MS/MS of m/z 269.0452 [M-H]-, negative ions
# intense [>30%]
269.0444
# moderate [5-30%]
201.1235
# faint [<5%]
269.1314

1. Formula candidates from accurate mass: C9H3FN10 (-0.5 ppm), C15H10O5 (-1.3 ppm), C11H6F4N4 (-1.4 ppm), C8H13ClF2N4S (+2.7 ppm), C8H16ClN2O4P (-4.2 ppm); 21 CHNOPSFCl formulas within 5 ppm
2. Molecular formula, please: C15H10O5
3. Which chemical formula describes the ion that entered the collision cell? C15H9O5-
4. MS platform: Orbitrap ID-X
5. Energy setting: NCE 20
